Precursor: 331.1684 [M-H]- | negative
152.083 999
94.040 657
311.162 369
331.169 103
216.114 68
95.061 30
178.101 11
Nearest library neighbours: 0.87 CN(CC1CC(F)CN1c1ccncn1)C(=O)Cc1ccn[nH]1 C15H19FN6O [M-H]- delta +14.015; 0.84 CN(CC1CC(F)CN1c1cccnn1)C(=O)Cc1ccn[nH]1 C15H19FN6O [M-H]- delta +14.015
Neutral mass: 332.1761
Formula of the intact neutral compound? C16H21FN6O
Determine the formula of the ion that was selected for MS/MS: C16H20FN6O-
Exercise: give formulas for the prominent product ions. 311.162 C16H19N6O-, 216.114 C12H14N3O-, 152.083 C7H10N3O-, 95.061 C5H7N2-, 94.040 C4H4N3-
Neutral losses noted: FH (hydrogen fluoride) to 311.162
Give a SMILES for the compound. CCc1cc(C(=O)N(C)CC2CC(F)CN2c2ccncn2)[nH]n1
Compound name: 3-ethyl-N-{[(2S,4S)-4-fluoro-1-(pyrimidin-4-yl)pyrrolidin-2-yl]methyl}-N-methyl-1H-pyrazole-5-carboxamide
Which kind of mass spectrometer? Bruker timsTOF Pro 2
CE: 20 eV
Collision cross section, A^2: 190.7
